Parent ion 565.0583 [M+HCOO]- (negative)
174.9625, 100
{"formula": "C20H17ClF4N4O4S", "smiles": "NC(=O)C(CCC(F)(F)F)N(Cc1ccc(-c2ncon2)cc1F)S(=O)(=O)c1ccc(Cl)cc1", "name": "Avagacestat", "instrument": "Orbitrap ID-X", "collision_energy": "NCE 15%"}
